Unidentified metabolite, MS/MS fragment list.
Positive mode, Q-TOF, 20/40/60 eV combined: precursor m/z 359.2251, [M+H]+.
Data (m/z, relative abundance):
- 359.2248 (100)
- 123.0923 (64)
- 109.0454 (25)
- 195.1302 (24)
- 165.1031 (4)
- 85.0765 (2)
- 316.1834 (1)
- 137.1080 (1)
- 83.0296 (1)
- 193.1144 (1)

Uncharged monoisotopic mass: 358.2169. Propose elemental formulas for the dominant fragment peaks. 195.1302 C11H16FN2+, 165.1031 C9H13N2O+, 109.0454 C7H6F+. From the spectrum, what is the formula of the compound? C20H27FN4O. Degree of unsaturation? 9. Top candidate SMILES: Cc1nn(C)c(C)c1CCC(=O)N1CCN(Cc2ccccc2F)CC1.
